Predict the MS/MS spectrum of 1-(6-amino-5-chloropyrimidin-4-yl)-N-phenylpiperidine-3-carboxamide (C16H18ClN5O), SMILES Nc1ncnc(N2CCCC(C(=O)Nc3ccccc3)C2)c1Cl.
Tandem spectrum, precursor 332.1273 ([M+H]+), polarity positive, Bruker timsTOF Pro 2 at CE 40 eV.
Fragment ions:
**over 30%** 146.0124 211.0752 239.0698 157.0284 183.0439 221.0597
**5 to 30%** 94.0659 171.0441 203.0939 106.0655
Collision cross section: 176.4
